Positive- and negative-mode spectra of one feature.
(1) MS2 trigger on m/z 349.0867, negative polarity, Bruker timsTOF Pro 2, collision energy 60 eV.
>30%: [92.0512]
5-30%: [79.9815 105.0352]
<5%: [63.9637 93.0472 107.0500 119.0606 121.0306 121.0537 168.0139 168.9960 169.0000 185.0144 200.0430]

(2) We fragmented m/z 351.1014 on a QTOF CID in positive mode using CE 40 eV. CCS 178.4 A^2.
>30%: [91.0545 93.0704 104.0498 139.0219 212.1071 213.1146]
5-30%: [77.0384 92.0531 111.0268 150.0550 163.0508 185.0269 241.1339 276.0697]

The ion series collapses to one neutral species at 350.0940 from 349.0867 as [M-H]-; 350.0941 from 351.1014 as [M+H]+.
- Best-fit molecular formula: C16H18N2O5S
- What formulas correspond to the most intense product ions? from the [M-H]- precursor, 168.9960 C7H5O3S-, 107.0500 C7H7O-, 105.0352 C7H5O-, 92.0512 C6H6N-, 79.9815 H2NO2S-
- Please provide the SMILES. Cc1ccc(OC)c(S(=O)(=O)NCCc2cccc(C(=O)O)n2)c1
